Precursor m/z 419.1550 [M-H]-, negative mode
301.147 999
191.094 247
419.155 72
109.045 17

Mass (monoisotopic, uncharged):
420.1631
Which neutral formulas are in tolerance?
C16H24N10S2 (-1.0 ppm), C20H25FN4O3S (-2.1 ppm), C16H21FN10OS (+4.3 ppm), C15H31ClF2N4OS2 (+6.4 ppm); 177 CHNOPSFCl formulas within 10 ppm
Chemical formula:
C20H25FN4O3S
Enter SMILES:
Cc1cc(NC(=O)CN(Cc2cccc(F)c2)C2CC2)n(C2CCS(=O)(=O)C2)n1
Instrument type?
Bruker timsTOF Pro 2
Collision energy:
20 eV
CCS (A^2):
204.1
